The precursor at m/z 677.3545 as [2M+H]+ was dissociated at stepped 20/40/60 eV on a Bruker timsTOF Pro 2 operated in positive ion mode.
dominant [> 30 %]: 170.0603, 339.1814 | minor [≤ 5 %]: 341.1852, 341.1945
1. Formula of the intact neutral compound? C19H22N4O2
2. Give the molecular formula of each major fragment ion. 339.1814 C19H23N4O2+; 170.0603 C11H8NO+
3. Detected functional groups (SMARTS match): amide; urea; benzene ring; pyridine; piperidine
4. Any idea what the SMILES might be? Cc1ccc2cc(C(=O)N3CCCC(N4CCNC4=O)C3)ccc2n1
5. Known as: 1-[1-(2-methylquinoline-6-carbonyl)piperidin-3-yl]imidazolidin-2-one
